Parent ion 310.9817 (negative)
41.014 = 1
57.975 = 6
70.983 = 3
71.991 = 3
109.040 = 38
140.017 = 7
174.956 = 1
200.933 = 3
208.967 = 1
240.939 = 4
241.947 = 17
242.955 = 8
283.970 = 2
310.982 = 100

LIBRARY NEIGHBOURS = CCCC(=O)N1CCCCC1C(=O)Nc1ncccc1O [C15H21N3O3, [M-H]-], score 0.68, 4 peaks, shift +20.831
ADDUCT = [M-H]-
CANDIDATE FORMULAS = C13H10Cl2N2OS (-0.4 ppm), C7H9Cl2F3N2O4 (-0.5 ppm), C16H5FO4S (-0.9 ppm), C16H3ClF2N2O (-3.9 ppm); 44 CHNOPSFCl formulas within 5 ppm
FORMULA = C13H10Cl2N2OS
SMILES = N(C(=O)C1CC1)c1nc(-c2ccc(Cl)c(Cl)c2)cs1
NAME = N-[4-(3,4-dichlorophenyl)-1,3-thiazol-2-yl]cyclopropanecarboxamide
INSTRUMENT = Orbitrap ID-X
COLLISION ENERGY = stepped or merged NCE 20/45/60
